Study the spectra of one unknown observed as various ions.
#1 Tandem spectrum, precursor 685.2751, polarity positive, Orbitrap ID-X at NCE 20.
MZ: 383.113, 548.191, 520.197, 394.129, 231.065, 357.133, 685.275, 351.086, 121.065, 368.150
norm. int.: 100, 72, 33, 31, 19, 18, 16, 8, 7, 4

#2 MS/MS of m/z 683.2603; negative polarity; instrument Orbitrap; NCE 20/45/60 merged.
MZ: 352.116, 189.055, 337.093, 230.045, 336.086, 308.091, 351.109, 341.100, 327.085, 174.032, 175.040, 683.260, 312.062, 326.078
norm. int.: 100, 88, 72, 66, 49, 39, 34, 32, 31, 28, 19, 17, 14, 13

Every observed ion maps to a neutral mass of 684.2678 from 685.2751 as [M+H]+; 684.2676 from 683.2603 as [M-H]-.
Formula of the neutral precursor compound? C38H40N2O10
Major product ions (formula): from the [M+H]+ precursor, 548.191 C30H30NO9+, 520.197 C29H30NO8+, 394.129 C22H20NO6+, 383.113 C21H19O7+, 231.065 C13H11O4+
What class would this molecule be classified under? Aryltetralin lignans
Candidate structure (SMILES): COc1cc(C2c3c(cc(OC)c(O)c3OC)C=C(C(=O)NCCc3ccc(O)cc3)C2C(=O)NCCc2ccc(O)cc2)cc(OC)c1O
Common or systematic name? C38H40N2O10
Reported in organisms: Monascus pilosus, Litsea hypophaea
